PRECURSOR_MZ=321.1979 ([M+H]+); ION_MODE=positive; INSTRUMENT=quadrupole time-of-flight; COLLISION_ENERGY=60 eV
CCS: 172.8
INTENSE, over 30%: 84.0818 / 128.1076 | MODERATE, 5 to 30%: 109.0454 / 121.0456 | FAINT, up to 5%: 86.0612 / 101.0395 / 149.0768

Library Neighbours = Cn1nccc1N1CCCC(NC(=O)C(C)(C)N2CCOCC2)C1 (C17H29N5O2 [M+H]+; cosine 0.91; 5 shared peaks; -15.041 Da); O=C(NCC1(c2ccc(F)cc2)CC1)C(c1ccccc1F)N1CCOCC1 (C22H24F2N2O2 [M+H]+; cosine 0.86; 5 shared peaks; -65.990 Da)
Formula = C18H25FN2O2
Precursor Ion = C18H26FN2O2+
Fragments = 128.1076 C7H14NO+; 121.0456 C8H6F+; 84.0818 C5H10N+
Smiles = c1cc(F)ccc1C1(CNC(=O)C(C)(C)N2CCOCC2)CC1
